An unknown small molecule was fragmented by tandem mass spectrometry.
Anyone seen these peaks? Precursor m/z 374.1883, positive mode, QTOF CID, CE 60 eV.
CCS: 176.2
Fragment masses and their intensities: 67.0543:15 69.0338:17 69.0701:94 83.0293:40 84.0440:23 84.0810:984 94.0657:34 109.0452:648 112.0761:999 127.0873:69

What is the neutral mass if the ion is [M+H]+? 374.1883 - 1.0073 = 373.1810 Da.
Of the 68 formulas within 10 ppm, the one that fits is C20H24FN3O3 (+2.3 ppm, RDBE 10).
Peak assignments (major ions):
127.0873 C6H11N2O+, loss of C14H14FNO2
112.0761 C6H10NO+, loss of C14H15FN2O2
109.0452 C7H6F+, loss of C13H19N3O3; fluorobenzyl
84.0810 C5H10N+, loss of C15H15FN2O3; tetrahydropyridinium (piperidine type)
69.0701 C5H9+, loss of C15H16FN3O3
Substructure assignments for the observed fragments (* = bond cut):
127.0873 *N(C)Cc1cc(C)on1
109.0452 *Cc1ccc(F)cc1
84.0810 *C1CCCN(*)C1
With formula C20H24FN3O3, the structure that explains the spectrum is C(=O)(C1CCCN(C(=O)Cc2ccc(F)cc2)C1)N(C)Cc1cc(C)on1.
